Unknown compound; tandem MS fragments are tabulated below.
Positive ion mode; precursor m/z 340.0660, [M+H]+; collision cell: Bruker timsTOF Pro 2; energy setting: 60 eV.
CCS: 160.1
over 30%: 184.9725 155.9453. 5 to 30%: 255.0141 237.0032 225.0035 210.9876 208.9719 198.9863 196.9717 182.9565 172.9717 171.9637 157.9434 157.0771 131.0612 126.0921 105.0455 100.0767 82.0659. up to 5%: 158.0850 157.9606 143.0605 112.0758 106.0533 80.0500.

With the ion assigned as [M+H]+, the free molecule has mass 340.0660 - 1.0073 = 339.0587.
The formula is C14H18BrN3O2 (+1.4 ppm, RDBE 7).
Taking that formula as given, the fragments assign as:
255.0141 C10H12BrN2O+, loss of C4H7NO
237.0032 C10H10BrN2+, loss of C4H9NO2
208.9719 C8H6BrN2+, loss of C6H13NO2
196.9717 C7H6BrN2+, loss of C7H13NO2
184.9725 C6H6BrN2+, loss of C8H13NO2
155.9453 C5H3BrN+, loss of C9H16N2O2
100.0767 C5H10NO+, loss of C9H9BrN2O; methylene-morpholinium
Q: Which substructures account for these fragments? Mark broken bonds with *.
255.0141 *OC1CCN(c2ncccc2Br)CC1*
237.0032 *C1CCN(c2ncccc2Br)CC1*
208.9719 *CCN(C*)c1ncccc1Br
155.9453 *c1ncccc1Br
These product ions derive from CC(=O)N1CCOC2CCN(c3ncccc3Br)CC21, molecular formula C14H18BrN3O2.
